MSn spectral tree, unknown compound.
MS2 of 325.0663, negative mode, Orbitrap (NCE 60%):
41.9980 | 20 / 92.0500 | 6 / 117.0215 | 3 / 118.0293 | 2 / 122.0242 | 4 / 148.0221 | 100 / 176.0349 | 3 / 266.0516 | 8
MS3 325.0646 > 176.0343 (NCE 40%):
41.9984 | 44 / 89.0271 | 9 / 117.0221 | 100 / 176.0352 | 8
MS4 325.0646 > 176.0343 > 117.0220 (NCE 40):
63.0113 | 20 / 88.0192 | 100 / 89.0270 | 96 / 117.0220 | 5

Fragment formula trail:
C17H13N2O3S- -(C8H7NS)-> C9H6NO3- -(C2H3O2)-> C7H3NO-
Q: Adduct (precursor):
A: [M-H]-
Q: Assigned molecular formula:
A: C17H14N2O3S
Q: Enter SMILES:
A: COC(=O)c1ccc(NC(=O)c2ccc3nc(C)sc3c2)cc1
Q: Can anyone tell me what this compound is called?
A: 4-[[(2-methyl-1,3-benzothiazol-6-yl)-oxomethyl]amino]benzoic acid methyl ester
